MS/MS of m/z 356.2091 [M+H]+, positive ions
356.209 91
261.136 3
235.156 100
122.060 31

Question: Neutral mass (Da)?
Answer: 355.2008
Question: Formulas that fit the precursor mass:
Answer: C17H30N3O3P (-1.8 ppm), C19H25N5O2 (+2.8 ppm), C15H30FNO7 (+3.4 ppm), C13H27F2N5O4 (-3.6 ppm), C16H29N5O2S (-6.7 ppm); 33 CHNOPSFCl formulas within 10 ppm
Question: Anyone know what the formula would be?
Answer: C19H25N5O2
Question: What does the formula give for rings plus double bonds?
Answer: 10
Question: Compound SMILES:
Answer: c1(C2CCN(C(=O)c3cc[nH]c3CC)C2)cc(O)nc(N2CCCC2)n1
Question: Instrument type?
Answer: Bruker timsTOF Pro 2
Question: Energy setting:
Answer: 20 eV
Question: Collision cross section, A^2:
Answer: 183.4
